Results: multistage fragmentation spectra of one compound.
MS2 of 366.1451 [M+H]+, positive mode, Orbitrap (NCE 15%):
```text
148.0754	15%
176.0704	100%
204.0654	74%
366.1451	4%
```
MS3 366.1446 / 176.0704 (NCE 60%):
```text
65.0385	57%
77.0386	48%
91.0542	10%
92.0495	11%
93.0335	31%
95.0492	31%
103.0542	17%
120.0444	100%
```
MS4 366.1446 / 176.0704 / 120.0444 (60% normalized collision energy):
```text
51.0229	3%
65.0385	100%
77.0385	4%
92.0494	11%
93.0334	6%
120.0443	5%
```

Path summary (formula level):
C20H20N3O4+, minus C10H10N2O2 gives C10H10NO2+, minus C3H4O gives C7H6NO+
formula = C20H19N3O4
name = 4-{[3-(2-ETHOXYPHENYL)-1,2,4-OXADIAZOL-5-YL]METHYL}-2-METHYL-3,4-DIHYDRO-2H-1,4-BENZOXAZIN-3-ONE
smiles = c1cccc(OCC)c1-c1noc(CN2C(=O)C(C)Oc3ccccc32)n1
